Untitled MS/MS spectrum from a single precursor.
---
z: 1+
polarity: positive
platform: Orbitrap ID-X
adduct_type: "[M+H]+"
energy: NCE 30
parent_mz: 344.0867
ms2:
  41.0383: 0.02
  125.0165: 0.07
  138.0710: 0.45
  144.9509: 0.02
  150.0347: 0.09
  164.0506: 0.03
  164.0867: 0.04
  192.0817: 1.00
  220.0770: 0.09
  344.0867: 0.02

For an [M+H]+ ion, the uncharged species has mass 344.0867 - 1.0073 = 343.0794 Da.
How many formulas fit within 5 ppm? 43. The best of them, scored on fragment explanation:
C8H16F2N7O2PS +0.7 ppm, 100%
C17H14FN3O2S +1.0 ppm, 99%
C10H22N3O4PS2 +1.4 ppm, 100%
C15H19FNO3PS -3.8 ppm, 100%
C16H19ClFNO2S -4.3 ppm, 100%
Equally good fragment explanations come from C17H14FN3O2S and C10H22N3O4PS2. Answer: C17H14FN3O2S, with +1.0 ppm error and RDBE 12.
Formulas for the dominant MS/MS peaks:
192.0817 C11H11FNO+, loss of C6H4N2OS
164.0867 C10H11FN+, loss of C7H4N2O2S
150.0347 C8H5FNO+, loss of C9H10N2OS
138.0710 C8H9FN+, loss of C9H6N2O2S
125.0165 C5H5N2S+, loss of C12H10FNO2
Likely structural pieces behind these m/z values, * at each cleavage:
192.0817 *C1CC(=O)N(c2ccc(C)c(F)c2)C1
150.0347 *C(=O)N(*)c1ccc(C)c(F)c1
138.0710 *CN(*)c1ccc(C)c(F)c1
The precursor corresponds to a C17H14FN3O2S species with structure Cc1ccc(N2CC(c3nc(-c4cccs4)no3)CC2=O)cc1F.
